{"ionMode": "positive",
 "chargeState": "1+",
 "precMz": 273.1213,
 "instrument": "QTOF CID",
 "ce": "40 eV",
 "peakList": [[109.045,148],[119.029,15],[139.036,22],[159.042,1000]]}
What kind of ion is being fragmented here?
[M+H]+
Q: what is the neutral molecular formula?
C13H15F3N2O
Which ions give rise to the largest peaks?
159.042 C8H6F3+, 109.045 C7H6F+
What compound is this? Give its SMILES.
O=C(NCc1ccc(C(F)(F)F)cc1)NCC1CC1
Known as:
3-(cyclopropylmethyl)-1-{[4-(trifluoromethyl)phenyl]methyl}urea
